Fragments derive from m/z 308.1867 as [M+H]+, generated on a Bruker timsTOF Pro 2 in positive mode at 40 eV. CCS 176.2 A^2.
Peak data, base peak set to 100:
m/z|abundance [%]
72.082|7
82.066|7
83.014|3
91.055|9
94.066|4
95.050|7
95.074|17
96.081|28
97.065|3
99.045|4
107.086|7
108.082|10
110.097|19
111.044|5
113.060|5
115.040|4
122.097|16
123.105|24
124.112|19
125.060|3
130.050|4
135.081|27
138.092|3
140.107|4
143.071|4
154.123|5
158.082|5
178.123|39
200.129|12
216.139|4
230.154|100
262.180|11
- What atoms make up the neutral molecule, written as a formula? C17H25NO4
- Write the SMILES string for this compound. COCC1(C(=O)O)CCCN(CCOc2cccc(C)c2)C1
